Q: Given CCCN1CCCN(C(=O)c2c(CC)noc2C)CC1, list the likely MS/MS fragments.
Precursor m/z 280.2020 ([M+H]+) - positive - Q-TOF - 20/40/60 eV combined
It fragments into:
s [above 30% of base peak]: m/z 68.0132 [C3H2NO+] 96.0446 [C5H6NO+] 138.0555 [C7H8NO2+] 195.1134 [C10H15N2O2+] 280.2025 [C15H26N3O2+]
m [5-30%]: m/z 237.1602 [C13H21N2O2+]
w [below 5%]: m/z 86.0963 [C5H12N+] 98.0965 [C6H12N+] 100.1122 [C6H14N+] 141.1390 [C8H17N2+] 143.1545 [C8H19N2+] 223.1438 [C12H19N2O2+]
